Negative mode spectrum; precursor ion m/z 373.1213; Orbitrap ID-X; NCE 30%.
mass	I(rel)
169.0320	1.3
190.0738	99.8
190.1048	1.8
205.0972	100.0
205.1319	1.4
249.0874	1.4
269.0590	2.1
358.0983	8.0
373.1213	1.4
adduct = [M-H]-
formula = C19H22N2O4S
fragments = 358.0983 C18H18N2O4S-, 205.0972 C11H13N2O2-, 190.0738 C10H10N2O2-
rdbe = 10
smiles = COc1ccc(NS(=O)(=O)CCc2ccccc2)cc1N1CCCC1=O
